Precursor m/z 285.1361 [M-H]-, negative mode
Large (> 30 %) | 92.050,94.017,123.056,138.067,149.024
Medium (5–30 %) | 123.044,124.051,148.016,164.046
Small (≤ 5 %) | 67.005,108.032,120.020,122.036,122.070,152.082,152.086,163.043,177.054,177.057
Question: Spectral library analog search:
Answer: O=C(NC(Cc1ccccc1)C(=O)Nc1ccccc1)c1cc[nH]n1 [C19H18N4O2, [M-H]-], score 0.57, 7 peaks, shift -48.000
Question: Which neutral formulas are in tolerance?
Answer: C15H18N4O2 (+1.4 ppm), C7H23ClN8S (-7.4 ppm), C10H24FN2O4P (-8.4 ppm); 24 CHNOPSFCl formulas within 10 ppm
Question: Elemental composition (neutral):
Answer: C15H18N4O2
Question: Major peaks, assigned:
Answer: 138.067 C6H8N3O-, 94.017 C4H2N2O-, 92.050 C6H6N-
Question: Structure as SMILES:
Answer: CCOc1cc(N(C)CC(=O)Nc2ccccc2)ncn1
Question: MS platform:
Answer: Bruker timsTOF Pro 2
Question: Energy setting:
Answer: 40 eV
Question: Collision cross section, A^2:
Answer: 171.4
